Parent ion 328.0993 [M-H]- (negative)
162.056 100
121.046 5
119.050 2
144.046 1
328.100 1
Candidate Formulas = C18H16FNO4 (+0.7 ppm), C14H15N7OS (+2.1 ppm), C10H23N3O5S2 (-4.1 ppm), C8H17F2N7O3S (-4.8 ppm); 61 CHNOPSFCl formulas within 10 ppm
Formula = C18H16FNO4
Smiles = O=C(O)CC(NC(=O)c1ccc2c(c1)CCO2)c1ccc(F)cc1
Instrument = Bruker timsTOF Pro 2
Collision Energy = 40 eV
Ccs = 196.1
